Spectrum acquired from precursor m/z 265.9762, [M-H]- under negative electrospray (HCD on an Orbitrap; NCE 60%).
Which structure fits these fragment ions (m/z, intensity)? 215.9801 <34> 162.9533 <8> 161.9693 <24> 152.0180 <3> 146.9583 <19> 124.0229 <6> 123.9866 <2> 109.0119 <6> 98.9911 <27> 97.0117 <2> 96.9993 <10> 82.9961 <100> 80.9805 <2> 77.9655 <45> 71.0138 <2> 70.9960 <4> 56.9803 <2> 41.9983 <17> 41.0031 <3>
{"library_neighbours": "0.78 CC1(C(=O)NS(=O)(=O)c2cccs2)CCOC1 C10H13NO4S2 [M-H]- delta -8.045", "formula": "C8H7F2NO3S2", "smiles": "O=S(=O)(NC(=O)C1CC1(F)F)c1cccs1"}
